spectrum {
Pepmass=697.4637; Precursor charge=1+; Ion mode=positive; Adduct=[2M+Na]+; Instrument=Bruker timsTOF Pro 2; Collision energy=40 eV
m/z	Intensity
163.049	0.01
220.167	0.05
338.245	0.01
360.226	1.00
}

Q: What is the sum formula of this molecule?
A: C18H31N3O3
Q: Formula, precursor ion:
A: C36H62N6NaO6+
Q: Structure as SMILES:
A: CC1CCC(N(CC2CCCO2)C(=O)NC2CCN(C)C2=O)CC1
Q: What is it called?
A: 3-(1-methyl-2-oxopyrrolidin-3-yl)-1-(4-methylcyclohexyl)-1-[(oxolan-2-yl)methyl]urea
